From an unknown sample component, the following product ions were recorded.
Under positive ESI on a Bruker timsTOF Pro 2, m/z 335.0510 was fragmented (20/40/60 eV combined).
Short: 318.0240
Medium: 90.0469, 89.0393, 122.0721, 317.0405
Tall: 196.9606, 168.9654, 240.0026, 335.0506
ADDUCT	[M+H]+
FRAGMENTS	240.0026 C10H11BrNO+; 196.9606 C8H6BrO+; 168.9654 C7H6Br+; 90.0469 C7H6+; 89.0393 C7H5+
FORMULA	C14H15BrN4O
GROUPS	amide, aniline nitrogen, benzene ring, aryl bromide
SMILES	Cc1ccc(Br)cc1C(=O)NCCNc1cnccn1
NAME	5-bromo-2-methyl-N-{2-[(pyrazin-2-yl)amino]ethyl}benzamide
